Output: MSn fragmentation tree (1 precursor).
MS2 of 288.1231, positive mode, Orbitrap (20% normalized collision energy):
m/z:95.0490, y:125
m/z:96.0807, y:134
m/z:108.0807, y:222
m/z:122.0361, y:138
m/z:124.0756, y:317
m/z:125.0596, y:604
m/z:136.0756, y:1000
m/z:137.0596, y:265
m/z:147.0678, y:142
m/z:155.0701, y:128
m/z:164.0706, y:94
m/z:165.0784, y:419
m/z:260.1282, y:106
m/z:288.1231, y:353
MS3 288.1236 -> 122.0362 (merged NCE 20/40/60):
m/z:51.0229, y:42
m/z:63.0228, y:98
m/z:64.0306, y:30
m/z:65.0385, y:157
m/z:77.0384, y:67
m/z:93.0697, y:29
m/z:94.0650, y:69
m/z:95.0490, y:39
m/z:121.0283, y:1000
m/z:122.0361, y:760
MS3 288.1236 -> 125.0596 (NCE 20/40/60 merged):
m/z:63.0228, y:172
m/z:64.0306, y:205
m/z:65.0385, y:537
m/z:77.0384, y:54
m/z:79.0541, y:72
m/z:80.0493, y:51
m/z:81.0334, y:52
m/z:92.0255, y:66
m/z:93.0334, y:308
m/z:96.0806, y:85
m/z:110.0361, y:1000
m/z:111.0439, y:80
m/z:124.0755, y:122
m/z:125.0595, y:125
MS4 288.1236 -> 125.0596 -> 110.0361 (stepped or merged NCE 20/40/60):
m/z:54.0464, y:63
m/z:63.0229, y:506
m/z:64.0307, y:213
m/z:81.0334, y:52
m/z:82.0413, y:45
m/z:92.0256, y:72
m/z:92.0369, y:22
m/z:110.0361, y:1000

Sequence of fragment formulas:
C16H18NO4+ -(C9H12NO2)-> C7H6O2+
C16H18NO4+ -(C9H9NO2)-> C7H9O2+ -(CH3)-> C6H6O2+
Precursor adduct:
[M+H-H2O]+
Predicted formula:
C16H19NO5
Output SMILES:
COc1ccccc1OCC(=O)NCC(C)(O)c1ccco1
